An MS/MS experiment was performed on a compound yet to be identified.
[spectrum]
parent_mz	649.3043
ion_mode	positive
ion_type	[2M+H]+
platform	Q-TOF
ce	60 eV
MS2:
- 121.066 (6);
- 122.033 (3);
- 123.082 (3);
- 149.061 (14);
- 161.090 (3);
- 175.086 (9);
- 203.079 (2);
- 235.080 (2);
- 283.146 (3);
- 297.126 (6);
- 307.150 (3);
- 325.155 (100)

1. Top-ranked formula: C19H20N2O3
2. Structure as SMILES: CCOc1cccc(C(=O)Nc2ccc3c(c2)CCC(=O)N3C)c1
